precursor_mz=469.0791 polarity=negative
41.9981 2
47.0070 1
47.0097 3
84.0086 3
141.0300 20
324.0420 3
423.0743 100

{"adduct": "[M+HCOO]-", "candidate_formulas": "C18H15F3N4O3S (-1.9 ppm), C14H18ClFN4O8 (+2.8 ppm), C13H27ClFN2O4PS2 (-3.2 ppm); 142 CHNOPSFCl formulas within 5 ppm", "formula": "C18H15F3N4O3S", "fragments": "423.0743 C18H14F3N4O3S-, 324.0420 C14H9F3N3OS-, 84.0086 C3H2NO2-", "neutral_losses": "CH2O2 (formic acid from the adduct) to 423.0743", "diagnostic_ions": "41.9981 = cyanate", "smiles": "Cc1nn(-c2cccc(C(F)(F)F)c2)c2sc(C(=O)NCC3CNC(=O)O3)cc12", "instrument": "Orbitrap ID-X", "collision_energy": "15% (normalized)"}
